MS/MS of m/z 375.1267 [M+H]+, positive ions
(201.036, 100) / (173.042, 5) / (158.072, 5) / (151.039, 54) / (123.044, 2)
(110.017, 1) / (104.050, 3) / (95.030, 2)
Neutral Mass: 374.1190
Formula: C18H16F2N4O3
Fragments: 201.036 C9H7F2O3+; 173.042 C8H7F2O2+; 151.039 C8H7O3+; 104.050 C7H6N+
Smiles: COc1cc(C(=O)NCc2nc(-c3ccccc3)n[nH]2)ccc1OC(F)F
Name: 4-(difluoromethoxy)-3-methoxy-N-[(3-phenyl-1H-1,2,4-triazol-5-yl)methyl]benzamide
Instrument: Bruker timsTOF Pro 2
Collision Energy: 40 eV
Ccs: 192.2
